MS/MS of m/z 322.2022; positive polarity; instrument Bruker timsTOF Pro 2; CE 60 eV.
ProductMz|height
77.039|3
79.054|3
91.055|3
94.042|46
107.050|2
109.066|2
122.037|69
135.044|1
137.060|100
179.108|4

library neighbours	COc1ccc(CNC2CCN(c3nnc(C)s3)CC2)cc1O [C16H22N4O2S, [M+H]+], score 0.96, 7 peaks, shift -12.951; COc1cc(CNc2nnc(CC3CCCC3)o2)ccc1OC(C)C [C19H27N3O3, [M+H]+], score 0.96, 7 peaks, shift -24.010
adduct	[M+H]+
neutral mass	321.1940
formula	C18H27NO4
fragments	179.108 C11H15O2+; 137.060 C8H9O2+; 122.037 C7H6O2+; 94.042 C6H6O+; 77.039 C6H5+
smiles	C1COCC12CN(Cc1ccc(OC)c(OCCC)c1)CCO2
